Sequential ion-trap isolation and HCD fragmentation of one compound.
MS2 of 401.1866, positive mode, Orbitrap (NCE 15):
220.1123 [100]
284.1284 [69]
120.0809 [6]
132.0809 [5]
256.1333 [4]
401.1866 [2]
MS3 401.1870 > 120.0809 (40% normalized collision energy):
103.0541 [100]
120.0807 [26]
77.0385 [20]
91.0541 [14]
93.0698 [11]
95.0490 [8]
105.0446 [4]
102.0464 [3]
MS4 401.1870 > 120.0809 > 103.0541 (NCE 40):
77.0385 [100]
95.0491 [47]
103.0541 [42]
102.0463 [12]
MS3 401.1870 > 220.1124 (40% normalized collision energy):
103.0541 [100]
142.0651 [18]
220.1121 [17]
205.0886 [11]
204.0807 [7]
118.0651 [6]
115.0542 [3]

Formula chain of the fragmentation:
C25H25N2O3+ -(C17H15NO3)-> C8H10N+ -(H3N)-> C8H7+
C25H25N2O3+ -(C9H11NO3)-> C16H14N+
1. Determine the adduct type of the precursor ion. [M+H]+
2. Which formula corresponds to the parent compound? C25H24N2O3
3. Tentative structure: COc1ccc(OCC(=O)NCC(c2ccccc2)c2c[nH]c3ccccc23)cc1
